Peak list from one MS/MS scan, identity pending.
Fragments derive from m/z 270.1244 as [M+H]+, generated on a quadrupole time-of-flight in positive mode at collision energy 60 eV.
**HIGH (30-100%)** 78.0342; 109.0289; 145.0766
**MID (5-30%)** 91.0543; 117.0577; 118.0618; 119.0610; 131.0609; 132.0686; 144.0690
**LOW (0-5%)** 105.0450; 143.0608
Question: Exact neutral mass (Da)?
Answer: 269.1164
Question: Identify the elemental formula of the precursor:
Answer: C15H16N3O2+
Question: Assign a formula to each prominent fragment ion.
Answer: 145.0766 C9H9N2+; 132.0686 C8H8N2+; 117.0577 C8H7N+; 109.0289 C6H5O2+; 78.0342 C5H4N+
Question: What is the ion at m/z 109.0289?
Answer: C6H5O2+
Question: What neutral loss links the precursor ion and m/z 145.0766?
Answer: C6H7NO2
Question: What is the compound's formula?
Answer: C15H15N3O2
Question: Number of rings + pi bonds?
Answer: 10
Question: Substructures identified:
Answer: amide; pyridine; furan; imidazole
Question: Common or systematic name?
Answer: N-(2-{imidazo[1,2-a]pyridin-2-yl}ethyl)-5-methylfuran-2-carboxamide
Question: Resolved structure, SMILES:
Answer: Cc1ccc(C(=O)NCCc2cn3ccccc3n2)o1
